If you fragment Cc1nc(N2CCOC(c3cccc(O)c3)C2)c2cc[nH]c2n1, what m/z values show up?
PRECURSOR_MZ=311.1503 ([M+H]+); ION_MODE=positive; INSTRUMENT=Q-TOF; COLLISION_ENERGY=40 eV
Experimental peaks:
105.045 : 6 / 107.048 : 11 (C7H7O+) / 107.061 : 16 / 108.056 : 10 /
132.056 : 68 (C7H6N3+) / 134.072 : 25 (C7H8N3+) / 147.080 : 9 (C10H11O+) / 161.083 : 12 (C8H9N4+) /
173.082 : 21 (C9H9N4+) / 175.099 : 100 (C9H11N4+) / 238.097 : 16 / 240.112 : 11 /
265.110 : 7 (C15H13N4O+) / 267.124 : 8 (C15H15N4O+) / 311.151 : 98 (C17H19N4O2+)
Ion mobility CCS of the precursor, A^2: 176.7
